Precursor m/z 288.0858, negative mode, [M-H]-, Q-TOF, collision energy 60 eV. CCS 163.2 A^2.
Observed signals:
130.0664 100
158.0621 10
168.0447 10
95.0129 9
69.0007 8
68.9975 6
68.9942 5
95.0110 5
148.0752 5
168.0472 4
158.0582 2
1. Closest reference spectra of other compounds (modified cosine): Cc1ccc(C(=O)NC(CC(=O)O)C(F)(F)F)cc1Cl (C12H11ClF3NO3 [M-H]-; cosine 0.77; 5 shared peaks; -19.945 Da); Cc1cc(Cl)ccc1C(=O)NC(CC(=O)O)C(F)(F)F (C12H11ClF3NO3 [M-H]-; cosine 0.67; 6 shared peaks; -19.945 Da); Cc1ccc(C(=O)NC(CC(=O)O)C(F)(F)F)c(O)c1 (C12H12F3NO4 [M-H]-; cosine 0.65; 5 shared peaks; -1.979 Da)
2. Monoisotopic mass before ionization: 289.0926
3. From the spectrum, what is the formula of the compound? C13H14F3NO3
4. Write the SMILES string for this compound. Cc1ccc(C)c(C(=O)NC(CC(=O)O)C(F)(F)F)c1
